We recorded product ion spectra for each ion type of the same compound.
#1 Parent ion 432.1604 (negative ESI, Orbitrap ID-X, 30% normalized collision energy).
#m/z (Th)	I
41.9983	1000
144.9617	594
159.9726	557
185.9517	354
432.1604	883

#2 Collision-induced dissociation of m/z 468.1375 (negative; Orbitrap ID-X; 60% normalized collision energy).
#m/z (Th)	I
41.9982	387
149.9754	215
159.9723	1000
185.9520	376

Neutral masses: 433.1677 from 432.1604 as [M-H]-, 433.1681 from 468.1375 as [M+Cl]-.
1. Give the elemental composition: C23H29Cl2N3O
2. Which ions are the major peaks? from the [M-H]- precursor, 185.9517 C7H2Cl2NO-; 159.9726 C6H4Cl2N-; 144.9617 C6H3Cl2-; 41.9983 CNO-
3. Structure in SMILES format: CCCCN1CCC(N(Cc2ccccc2)C(=O)Nc2ccc(Cl)c(Cl)c2)CC1
4. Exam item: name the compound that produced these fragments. NAcM-OPT
